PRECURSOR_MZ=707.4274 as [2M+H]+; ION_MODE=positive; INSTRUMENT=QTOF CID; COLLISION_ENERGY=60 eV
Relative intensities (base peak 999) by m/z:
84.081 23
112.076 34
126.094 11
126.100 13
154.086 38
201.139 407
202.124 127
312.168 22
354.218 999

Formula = C21H27N3O2
Smiles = C(=O)(Nc1c(C(C)C)c(C)nc2ccccc12)C1CCCN(C(C)=O)C1
